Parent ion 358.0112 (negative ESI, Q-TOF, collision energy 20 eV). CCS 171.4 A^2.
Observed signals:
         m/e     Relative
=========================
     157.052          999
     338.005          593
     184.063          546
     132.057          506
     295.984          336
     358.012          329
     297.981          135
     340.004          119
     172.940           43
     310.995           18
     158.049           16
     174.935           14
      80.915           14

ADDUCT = [M-H]-
NEUTRAL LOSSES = FH (hydrogen fluoride) to 338.005
FORMULA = C15H11BrFN5
SMILES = NC1=Nc2nc3ccccc3n2C(c2ccc(Br)cc2F)N1
